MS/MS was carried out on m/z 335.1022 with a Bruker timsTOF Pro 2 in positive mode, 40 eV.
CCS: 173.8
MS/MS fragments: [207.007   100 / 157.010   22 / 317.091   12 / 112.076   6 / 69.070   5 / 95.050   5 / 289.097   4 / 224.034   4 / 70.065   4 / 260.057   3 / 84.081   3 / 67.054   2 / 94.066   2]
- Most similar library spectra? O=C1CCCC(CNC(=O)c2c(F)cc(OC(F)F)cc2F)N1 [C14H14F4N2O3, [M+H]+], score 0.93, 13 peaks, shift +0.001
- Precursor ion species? [M+H]+
- What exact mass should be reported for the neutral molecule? 334.0941
- Which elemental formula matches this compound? C14H14F4N2O3
- Proposed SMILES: O=C1CCCC(CNC(=O)c2c(F)ccc(OC(F)F)c2F)N1
- What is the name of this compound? 3-(difluoromethoxy)-2,6-difluoro-N-{[(2R)-6-oxopiperidin-2-yl]methyl}benzamide
